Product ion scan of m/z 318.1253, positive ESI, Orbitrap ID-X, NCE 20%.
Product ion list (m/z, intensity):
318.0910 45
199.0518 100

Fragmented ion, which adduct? [M+H-H2O]+. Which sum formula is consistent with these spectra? C18H22ClNO3. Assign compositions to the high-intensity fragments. 199.0518 C10H12ClO2+. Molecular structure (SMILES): CCOc1c(CNCC(O)c2ccccc2)cc(Cl)cc1OC.
